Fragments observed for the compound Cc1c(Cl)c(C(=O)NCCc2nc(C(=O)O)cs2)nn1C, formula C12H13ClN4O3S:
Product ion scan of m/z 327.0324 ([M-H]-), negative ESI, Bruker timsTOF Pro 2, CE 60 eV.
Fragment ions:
strong (>30%): 65.9984 153.0103 196.0277
medium (5-30%): 94.0302 110.0072 [C5H4NS-] 129.0217 [C5H6ClN2-] 181.0095 187.0639
weak (<5%): 98.0064 [C4H4NS-] 168.0324 [C7H7ClN3-] 185.0072
